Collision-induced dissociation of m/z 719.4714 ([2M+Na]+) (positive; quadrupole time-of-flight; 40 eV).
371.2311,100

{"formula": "C20H32N2O3"}
